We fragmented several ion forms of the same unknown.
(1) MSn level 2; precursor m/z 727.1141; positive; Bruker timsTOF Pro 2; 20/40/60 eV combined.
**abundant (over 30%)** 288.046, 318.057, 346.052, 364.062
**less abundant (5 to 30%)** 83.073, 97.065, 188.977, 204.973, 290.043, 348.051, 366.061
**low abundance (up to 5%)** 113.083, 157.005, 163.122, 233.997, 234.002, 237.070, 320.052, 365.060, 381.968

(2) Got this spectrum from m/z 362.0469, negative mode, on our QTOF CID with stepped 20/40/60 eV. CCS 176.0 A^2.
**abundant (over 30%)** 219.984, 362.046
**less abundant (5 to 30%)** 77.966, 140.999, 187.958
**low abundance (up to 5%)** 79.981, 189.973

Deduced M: 363.0534 from 727.1141 as [2M+H]+; 363.0542 from 362.0469 as [M-H]-.
Q: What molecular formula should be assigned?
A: C14H18ClNO6S
Q: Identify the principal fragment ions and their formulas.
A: from the [2M+H]+ precursor, 364.062 C14H19ClNO6S+; 346.052 C14H17ClNO5S+; 318.057 C13H17ClNO4S+; 288.046 C12H15ClNO3S+; 97.065 C6H9O+
Q: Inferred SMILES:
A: COc1cc(Cl)ccc1S(=O)(=O)NCC1(C(=O)O)CCOCC1
Q: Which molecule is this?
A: 4-[(4-chloro-2-methoxybenzenesulfonamido)methyl]oxane-4-carboxylic acid
